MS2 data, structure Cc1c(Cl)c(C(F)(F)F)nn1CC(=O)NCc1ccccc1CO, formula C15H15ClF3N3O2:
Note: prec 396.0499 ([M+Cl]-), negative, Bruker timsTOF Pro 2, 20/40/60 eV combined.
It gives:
(360.0746) 1.00
(134.0625) 0.06
(182.9919) 0.05
(361.0851) 0.04
(197.0085) 0.03
(104.0496) 0.03
(182.9955) 0.03
(197.0145) 0.03
CCS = 182.6
